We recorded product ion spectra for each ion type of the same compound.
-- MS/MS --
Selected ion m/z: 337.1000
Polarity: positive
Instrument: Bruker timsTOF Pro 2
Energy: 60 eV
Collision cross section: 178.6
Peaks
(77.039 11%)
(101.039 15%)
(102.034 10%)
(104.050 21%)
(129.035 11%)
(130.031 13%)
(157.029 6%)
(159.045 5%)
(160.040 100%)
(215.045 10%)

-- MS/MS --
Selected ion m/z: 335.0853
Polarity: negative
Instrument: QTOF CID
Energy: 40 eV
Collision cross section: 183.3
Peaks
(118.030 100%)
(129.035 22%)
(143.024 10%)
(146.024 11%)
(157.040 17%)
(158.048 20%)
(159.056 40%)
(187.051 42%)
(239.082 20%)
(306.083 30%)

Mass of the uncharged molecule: 336.0927 from 337.1000 as [M+H]+; 336.0926 from 335.0853 as [M-H]-.
1. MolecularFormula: C16H14F2N2O4
2. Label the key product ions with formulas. from the [M-H]- precursor, 306.083 C15H12F2N2O3-, 239.082 C14H11N2O2-, 187.051 C10H7N2O2-, 159.056 C9H7N2O-, 157.040 C9H5N2O-
3. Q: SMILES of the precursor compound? O=C(OCC1CC(F)(F)C1)c1cc(-c2ccc3c(c2)OCO3)n[nH]1
